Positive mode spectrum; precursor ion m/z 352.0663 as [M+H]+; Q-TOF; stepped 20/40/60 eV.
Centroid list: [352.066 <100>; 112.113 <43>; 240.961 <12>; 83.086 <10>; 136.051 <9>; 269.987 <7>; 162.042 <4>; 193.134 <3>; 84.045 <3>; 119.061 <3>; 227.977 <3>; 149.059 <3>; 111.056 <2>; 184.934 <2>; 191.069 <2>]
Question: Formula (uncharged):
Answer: C15H18BrN3O2
Question: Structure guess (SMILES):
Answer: Brc1ccc(-c2noc(C3CN(C4CCCCC4)C3)n2)o1
